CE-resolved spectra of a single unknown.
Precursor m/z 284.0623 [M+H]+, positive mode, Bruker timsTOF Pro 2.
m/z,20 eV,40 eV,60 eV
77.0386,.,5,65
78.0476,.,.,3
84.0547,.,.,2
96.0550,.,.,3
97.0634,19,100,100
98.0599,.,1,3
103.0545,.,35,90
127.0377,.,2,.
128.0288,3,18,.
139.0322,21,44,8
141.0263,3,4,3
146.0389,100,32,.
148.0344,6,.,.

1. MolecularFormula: C12H14ClN3OS
2. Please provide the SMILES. CC(c1ccc(Cl)cc1)S(=O)Cc1nncn1C
